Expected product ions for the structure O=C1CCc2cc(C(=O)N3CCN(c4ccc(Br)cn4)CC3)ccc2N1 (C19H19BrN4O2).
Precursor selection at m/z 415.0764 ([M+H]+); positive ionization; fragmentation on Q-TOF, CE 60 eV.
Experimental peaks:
Ion at 174.056, int. 100
Ion at 146.061, int. 41
Ion at 118.066, int. 43
Ion at 117.058, int. 9
Ion at 104.050, int. 8
Ion at 91.055, int. 10
CCS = 190.4
